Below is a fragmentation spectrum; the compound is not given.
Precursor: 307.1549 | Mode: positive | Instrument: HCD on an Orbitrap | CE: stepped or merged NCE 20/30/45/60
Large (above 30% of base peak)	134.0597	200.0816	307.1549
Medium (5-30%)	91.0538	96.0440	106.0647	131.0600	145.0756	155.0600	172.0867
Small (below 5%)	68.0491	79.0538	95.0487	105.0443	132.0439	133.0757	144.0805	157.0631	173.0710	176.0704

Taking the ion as [M+H]+, the neutral mass is 307.1549 - 1.0073 = 306.1476 Da.
Formula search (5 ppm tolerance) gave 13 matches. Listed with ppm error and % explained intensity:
C8H16F2N10O -0.1 ppm, 96%
C10H19F5N4O -0.9 ppm, 36%
C18H18N4O -1.4 ppm, 98%
C10H20ClFN8 -2.4 ppm, 65%
C11H15FN10 +3.6 ppm, 41%
C18H18N4O was retained as the molecular formula: -1.4 ppm, RDBE 12, best fragment agreement.
Peak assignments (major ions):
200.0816 C11H10N3O+, loss of C7H9N
172.0867 C10H10N3+, loss of C8H9NO
157.0631 C9H7N3+, loss of C9H12NO
155.0600 C10H7N2+, loss of C8H12N2O
134.0597 C8H8NO+, loss of C10H11N3
106.0647 C7H8N+, loss of C11H11N3O
91.0538 C7H7+, loss of C11H12N4O
What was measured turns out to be CCc1c(C(=O)N(C)c2ccccc2)cnn1-c1ccccn1, i.e. C18H18N4O.
